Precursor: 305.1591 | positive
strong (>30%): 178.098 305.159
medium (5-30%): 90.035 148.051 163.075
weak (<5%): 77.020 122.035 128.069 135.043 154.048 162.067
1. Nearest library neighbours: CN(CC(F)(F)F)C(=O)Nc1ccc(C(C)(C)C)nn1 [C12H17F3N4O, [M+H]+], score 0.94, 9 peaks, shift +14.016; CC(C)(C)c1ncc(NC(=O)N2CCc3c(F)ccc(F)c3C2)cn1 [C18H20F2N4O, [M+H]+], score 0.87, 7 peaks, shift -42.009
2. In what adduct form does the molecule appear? [M+H]+
3. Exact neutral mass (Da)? 304.1511
4. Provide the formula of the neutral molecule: C13H19F3N4O
5. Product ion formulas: 178.098 C9H12N3O+, 154.048 C5H7F3NO+, 148.051 C7H6N3O+, 128.069 C4H9F3N+
6. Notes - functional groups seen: urea; trifluoromethyl
7. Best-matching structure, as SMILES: CN(CCC(F)(F)F)C(=O)Nc1ccc(C(C)(C)C)nn1
8. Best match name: 1-(6-tert-butylpyridazin-3-yl)-3-methyl-3-(3,3,3-trifluoropropyl)urea
9. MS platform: Bruker timsTOF Pro 2
10. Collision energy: 20/40/60 eV combined
11. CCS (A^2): 169.6
